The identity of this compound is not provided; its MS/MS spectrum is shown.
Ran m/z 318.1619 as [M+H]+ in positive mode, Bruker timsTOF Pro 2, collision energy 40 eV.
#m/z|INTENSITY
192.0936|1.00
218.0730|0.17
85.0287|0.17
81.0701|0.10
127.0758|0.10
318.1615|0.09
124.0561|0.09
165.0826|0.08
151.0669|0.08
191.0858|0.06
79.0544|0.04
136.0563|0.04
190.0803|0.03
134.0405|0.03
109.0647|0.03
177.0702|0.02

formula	C17H20FN3O2
name	N-[4-(4-fluorophenyl)-1-methyl-1H-imidazol-5-yl]-3-(oxolan-2-yl)propanamide
smiles	Cn1cnc(-c2ccc(F)cc2)c1NC(=O)CCC1CCCO1
